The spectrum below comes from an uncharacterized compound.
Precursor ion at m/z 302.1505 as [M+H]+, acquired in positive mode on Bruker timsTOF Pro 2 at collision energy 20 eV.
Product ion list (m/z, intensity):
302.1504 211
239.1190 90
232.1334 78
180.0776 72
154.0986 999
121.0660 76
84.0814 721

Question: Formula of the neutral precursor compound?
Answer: C16H19N3O3
Question: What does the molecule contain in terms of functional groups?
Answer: amide, alcohol, benzene ring, piperidine
Question: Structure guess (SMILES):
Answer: O=C(C(O)Cc1ccccc1)N1CCCCC1c1ncon1
